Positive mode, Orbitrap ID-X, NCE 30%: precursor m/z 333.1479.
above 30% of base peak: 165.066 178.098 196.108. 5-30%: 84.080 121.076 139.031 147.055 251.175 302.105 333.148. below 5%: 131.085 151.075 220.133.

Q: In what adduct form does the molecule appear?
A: [M+H]+
Q: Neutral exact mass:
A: 332.1404
Q: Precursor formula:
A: C17H22ClN4O+
Q: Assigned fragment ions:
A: 302.105 C16H17ClN3O+, 178.098 C9H12N3O+, 147.055 C8H7N2O+, 121.076 C7H9N2+, 84.080 C5H10N+
Q: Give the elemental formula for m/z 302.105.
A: C16H17ClN3O+
Q: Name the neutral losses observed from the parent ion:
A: CH5N (methylamine) to 302.105
Q: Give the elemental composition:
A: C17H21ClN4O
Q: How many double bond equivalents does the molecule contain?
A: 9
Q: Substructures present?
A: amide; tertiary amine; benzene ring; pyrrolidine; pyrazole; aryl chloride
Q: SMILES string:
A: CN1CCCC1c1cc(C(=O)NCCc2ccc(Cl)cc2)n[nH]1
